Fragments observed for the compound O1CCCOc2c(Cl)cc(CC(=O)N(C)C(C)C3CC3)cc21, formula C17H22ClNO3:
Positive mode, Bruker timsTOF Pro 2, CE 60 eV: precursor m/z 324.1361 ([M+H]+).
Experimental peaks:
197.037|164 [C10H10ClO2+]
169.006|999 [C8H6ClO2+]
157.006|362 [C7H6ClO2+]
138.995|117 [C7H4ClO+]
105.070|112 [C8H9+]
77.039|215 [C6H5+]
